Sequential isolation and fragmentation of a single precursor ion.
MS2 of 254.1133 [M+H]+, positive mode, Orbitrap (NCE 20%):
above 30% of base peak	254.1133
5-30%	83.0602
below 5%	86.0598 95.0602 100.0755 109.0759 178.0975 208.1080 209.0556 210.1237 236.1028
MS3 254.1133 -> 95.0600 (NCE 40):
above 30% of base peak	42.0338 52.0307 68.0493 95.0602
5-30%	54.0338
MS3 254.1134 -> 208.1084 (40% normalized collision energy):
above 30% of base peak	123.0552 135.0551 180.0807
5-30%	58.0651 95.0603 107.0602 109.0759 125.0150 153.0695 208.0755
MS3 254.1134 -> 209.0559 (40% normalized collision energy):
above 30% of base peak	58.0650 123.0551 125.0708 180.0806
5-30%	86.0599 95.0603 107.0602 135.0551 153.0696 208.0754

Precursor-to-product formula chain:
C11H16N3O4+ -(C6H9NO4)-> C5H7N2+
C11H16N3O4+ -(CH2O2)-> C10H14N3O2+
C11H16N3O4+ -(C2H7N)-> C9H9N2O4+
formula	C11H15N3O4
smiles	CCN1C(=O)COC(C(=O)O)C1c1ccnn1C
